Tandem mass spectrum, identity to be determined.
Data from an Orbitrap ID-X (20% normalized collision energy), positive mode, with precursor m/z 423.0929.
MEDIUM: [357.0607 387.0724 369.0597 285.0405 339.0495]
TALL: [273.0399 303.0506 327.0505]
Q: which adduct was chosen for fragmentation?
[M+H]+
Which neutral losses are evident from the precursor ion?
H4O2 (two waters) to 387.0724
Identify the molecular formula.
C19H18O11
SMILES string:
O=c1c2cc(O)c(O)cc2oc2cc(O)c(C3OC(CO)C(O)C(O)C3O)c(O)c12
Assigned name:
Mangiferin
